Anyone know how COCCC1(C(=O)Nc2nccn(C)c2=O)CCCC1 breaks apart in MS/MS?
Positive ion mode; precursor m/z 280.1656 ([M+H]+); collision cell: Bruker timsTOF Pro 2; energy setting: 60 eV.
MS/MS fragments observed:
mz,intensity
95.0862,100
67.0548,58
93.0707,27
91.0549,10
77.0389,10
65.0394,6
79.0544,5
80.0626,5
CCS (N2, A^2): 163.1
